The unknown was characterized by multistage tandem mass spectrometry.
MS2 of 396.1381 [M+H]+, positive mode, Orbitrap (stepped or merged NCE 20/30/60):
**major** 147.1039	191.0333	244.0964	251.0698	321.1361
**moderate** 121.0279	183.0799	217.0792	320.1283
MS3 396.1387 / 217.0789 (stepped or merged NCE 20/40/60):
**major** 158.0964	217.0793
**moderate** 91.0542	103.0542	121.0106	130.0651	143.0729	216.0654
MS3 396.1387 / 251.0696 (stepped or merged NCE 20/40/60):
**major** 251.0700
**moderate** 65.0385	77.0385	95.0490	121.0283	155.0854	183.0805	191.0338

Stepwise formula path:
C21H22N3O3S+, minus C9H9NO3 gives C12H13N2S+
C21H22N3O3S+, minus C5H11N3S gives C16H11O3+
{"formula": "C21H21N3O3S", "smiles": "CCC(CC(c1ccccc1)c1c(O)c2ccccc2oc1=O)=NNC(N)=S"}
